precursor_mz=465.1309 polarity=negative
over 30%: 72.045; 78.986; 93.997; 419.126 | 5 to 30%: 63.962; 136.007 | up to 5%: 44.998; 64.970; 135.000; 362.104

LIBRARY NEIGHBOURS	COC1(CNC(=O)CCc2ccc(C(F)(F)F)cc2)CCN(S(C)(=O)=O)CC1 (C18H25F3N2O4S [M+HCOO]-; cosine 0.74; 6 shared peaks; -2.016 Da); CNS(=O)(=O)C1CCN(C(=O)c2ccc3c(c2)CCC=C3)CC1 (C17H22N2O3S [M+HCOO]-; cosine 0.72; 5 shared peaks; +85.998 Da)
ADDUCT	[M+HCOO]-
NEUTRAL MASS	420.1331
CANDIDATE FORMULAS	C18H23F3N2O4S (-0.9 ppm), C19H24F3O5P (+3.2 ppm), C16H29Cl2F2N2O2P (+3.6 ppm), C18H22Cl2N8 (-4.2 ppm); 108 CHNOPSFCl formulas within 5 ppm
FORMULA	C18H23F3N2O4S
SMILES	CNC(=O)CS(=O)(=O)C1CCN(C(=O)CCc2ccc(C(F)(F)F)cc2)CC1
INSTRUMENT	Orbitrap ID-X
COLLISION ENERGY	stepped or merged NCE 15/20/60
